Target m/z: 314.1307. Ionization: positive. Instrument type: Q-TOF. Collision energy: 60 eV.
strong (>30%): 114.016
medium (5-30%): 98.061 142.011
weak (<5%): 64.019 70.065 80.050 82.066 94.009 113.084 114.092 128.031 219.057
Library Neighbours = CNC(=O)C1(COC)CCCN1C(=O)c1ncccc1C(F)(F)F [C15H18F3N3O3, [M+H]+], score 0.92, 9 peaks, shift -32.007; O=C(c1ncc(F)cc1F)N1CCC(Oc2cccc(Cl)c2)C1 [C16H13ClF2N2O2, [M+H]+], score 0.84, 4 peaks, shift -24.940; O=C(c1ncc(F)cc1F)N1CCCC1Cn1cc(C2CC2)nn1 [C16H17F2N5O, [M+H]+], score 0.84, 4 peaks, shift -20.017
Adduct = [M+H]+
Formula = C14H17F2N3O3
Fragments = 142.011 C6H2F2NO+; 114.016 C5H2F2N+; 98.061 C5H8NO+
Groups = amide, methoxy, pyridine, pyrrolidine, aryl fluoride
Name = 1-(3,5-difluoropyridine-2-carbonyl)-2-(methoxymethyl)-N-methylpyrrolidine-2-carboxamide
Smiles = CNC(=O)C1(COC)CCCN1C(=O)c1ncc(F)cc1F
